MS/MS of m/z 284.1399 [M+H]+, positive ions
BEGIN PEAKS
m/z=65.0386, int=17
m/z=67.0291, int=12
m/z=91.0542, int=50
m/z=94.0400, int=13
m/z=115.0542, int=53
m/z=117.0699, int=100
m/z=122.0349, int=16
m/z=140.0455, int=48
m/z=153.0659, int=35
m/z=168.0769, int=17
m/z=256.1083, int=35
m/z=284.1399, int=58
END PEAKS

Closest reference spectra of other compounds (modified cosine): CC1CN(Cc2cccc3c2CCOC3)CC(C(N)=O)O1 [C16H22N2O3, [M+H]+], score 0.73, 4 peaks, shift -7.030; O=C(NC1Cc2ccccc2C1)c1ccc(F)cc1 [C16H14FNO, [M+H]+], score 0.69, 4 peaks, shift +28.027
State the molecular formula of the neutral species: C16H17N3O2
Which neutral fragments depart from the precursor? C2H4 (ethylene) to 256.1083
In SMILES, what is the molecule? CCOC(=O)c1cnc(NC2(c3ccccc3)CC2)nc1
Instrument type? Orbitrap ID-X, MSn scans merged into one pseudo-MS2
Energy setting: NCE 20/30/40/60 merged
